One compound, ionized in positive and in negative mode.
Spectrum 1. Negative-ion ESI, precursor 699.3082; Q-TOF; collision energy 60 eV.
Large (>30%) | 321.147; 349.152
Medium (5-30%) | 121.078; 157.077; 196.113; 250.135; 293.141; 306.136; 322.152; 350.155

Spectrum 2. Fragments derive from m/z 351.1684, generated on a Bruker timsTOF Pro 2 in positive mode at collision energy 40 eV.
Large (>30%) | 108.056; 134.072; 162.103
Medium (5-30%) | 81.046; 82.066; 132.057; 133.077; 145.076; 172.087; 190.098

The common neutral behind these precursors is 350.1577 from 699.3082 as [2M-H]-; 350.1611 from 351.1684 as [M+H]+.
formula: C17H18N8O
fragments: from the [M+H]+ precursor, 190.098 C10H12N3O+; 162.103 C9H12N3+; 134.072 C7H8N3+; 108.056 C5H6N3+; 82.066 C5H8N+
smiles: O=C(Nc1ccc(-c2nnn[nH]2)cc1)C1CCN(c2cnccn2)CC1
